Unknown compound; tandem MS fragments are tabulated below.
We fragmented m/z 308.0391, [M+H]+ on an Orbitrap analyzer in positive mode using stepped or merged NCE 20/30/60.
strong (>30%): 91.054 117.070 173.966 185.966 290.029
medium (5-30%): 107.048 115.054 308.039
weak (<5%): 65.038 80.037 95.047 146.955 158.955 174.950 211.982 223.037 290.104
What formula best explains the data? C13H14BrN3O
Give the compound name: 1-[(5-Bromopyrimidin-2-yl)amino]-3-phenylpropan-2-ol
Please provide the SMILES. OC(CNc1ncc(Br)cn1)Cc1ccccc1
